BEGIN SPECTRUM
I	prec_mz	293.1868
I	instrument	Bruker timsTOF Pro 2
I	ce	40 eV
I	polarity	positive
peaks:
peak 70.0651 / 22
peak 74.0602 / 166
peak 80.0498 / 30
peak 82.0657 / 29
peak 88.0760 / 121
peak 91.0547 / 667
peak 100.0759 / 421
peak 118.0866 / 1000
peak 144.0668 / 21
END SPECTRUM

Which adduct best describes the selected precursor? [M+H]+. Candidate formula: C16H24N2O3. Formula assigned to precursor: C16H25N2O3+. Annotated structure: CCC(CNC(=O)N1CCOC(CO)C1)c1ccccc1. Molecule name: 2-(hydroxymethyl)-N-(2-phenylbutyl)morpholine-4-carboxamide.
